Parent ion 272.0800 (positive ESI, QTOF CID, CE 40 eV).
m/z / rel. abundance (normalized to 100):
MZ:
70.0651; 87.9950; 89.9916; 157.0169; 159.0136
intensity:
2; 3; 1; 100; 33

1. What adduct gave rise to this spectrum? [M+H]+
2. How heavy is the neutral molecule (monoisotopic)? 271.0724
3. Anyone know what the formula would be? C11H14ClN3O3
4. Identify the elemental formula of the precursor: C11H15ClN3O3+
5. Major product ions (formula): 157.0169 C6H6ClN2O+
6. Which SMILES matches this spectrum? n1(C)nc(C(=O)N2CCCC2C(=O)O)c(Cl)c1C
